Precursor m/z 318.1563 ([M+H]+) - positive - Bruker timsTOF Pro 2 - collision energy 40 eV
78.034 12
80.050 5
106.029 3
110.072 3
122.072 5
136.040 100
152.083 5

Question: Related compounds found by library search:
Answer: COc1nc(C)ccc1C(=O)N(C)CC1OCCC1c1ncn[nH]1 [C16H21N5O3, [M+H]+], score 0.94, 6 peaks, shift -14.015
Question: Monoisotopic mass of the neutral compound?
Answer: 317.1488
Question: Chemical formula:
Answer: C15H19N5O3
Question: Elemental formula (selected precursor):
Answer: C15H20N5O3+
Question: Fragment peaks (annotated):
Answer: 152.083 C7H10N3O+; 136.040 C7H6NO2+; 122.072 C6H8N3+; 80.050 C5H6N+; 78.034 C5H4N+
Question: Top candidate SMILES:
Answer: c1cnc(OC)c(C(=O)N(C)CC2OCCC2c2ncn[nH]2)c1
